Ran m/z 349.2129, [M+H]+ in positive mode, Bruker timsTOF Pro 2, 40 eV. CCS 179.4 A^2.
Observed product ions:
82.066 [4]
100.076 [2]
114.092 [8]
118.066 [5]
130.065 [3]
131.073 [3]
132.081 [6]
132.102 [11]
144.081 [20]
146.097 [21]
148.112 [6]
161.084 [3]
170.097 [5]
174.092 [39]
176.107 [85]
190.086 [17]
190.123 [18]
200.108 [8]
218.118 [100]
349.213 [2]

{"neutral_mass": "348.2049", "precursor_ion": "C19H29N2O4+", "fragments": "218.118 C13H16NO2+; 176.107 C11H14NO+; 174.092 C11H12NO+", "formula": "C19H28N2O4", "rdbe": "7", "groups": "amide; alcohol; methoxy; aniline nitrogen; benzene ring; morpholine; pyrrolidine", "smiles": "COC1CC(CO)N(C(=O)CCc2ccccc2N2CCOCC2)C1", "name": "1-[(2S,4S)-2-(hydroxymethyl)-4-methoxypyrrolidin-1-yl]-3-[2-(morpholin-4-yl)phenyl]propan-1-one"}
